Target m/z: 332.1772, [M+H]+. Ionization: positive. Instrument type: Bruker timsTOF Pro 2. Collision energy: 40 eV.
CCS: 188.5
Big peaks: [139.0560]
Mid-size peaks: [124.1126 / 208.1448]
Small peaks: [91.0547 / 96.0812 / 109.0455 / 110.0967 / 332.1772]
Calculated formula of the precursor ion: C18H23FN3O2+. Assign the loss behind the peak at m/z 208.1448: C7H5FO. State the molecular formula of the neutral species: C18H22FN3O2. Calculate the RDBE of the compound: 9. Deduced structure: COc1ccc(Cc2noc(C34CCCN(CCC3)C4)n2)c(F)c1. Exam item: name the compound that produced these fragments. 5-{3-[(2-fluoro-4-methoxyphenyl)methyl]-1,2,4-oxadiazol-5-yl}-1-azabicyclo[3.3.1]nonane.
